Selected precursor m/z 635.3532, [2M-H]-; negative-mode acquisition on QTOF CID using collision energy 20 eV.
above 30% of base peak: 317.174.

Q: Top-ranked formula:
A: C15H22N6O2
Q: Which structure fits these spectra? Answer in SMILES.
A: CC(C)(C)c1cc(C(=O)N2CCC(O)(Cn3ccnn3)C2)[nH]n1
